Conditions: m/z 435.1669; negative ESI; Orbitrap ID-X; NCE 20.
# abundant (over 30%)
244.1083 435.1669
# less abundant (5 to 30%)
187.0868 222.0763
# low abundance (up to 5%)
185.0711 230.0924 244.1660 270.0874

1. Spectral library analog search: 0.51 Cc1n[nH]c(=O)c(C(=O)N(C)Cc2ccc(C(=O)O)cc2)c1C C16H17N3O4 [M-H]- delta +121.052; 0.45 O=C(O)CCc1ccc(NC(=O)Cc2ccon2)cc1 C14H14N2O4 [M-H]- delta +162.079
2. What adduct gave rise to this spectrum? [M-H]-
3. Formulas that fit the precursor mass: C13H22F2N10O5 (-0.2 ppm), C23H24N4O5 (-1.1 ppm), C19H31F2N2O3PS (-4.4 ppm), C21H23F3N4O3 (+4.5 ppm), C21H29N2O6P (-4.9 ppm); 97 CHNOPSFCl formulas within 5 ppm
4. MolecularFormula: C23H24N4O5
5. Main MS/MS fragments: 244.1083 C13H14N3O2-, 230.0924 C12H12N3O2-, 187.0868 C11H11N2O-
6. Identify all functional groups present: ester; amide; benzene ring
7. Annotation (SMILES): c1c(NC(=O)Cn2c(=O)c(CCC(=O)NC)nc3ccccc32)cccc1C(=O)OCC
8. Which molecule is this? ETHYL 3-(2-{3-[2-(METHYLCARBAMOYL)ETHYL]-2-OXO-1,2-DIHYDROQUINOXALIN-1-YL}ACETAMIDO)BENZOATE
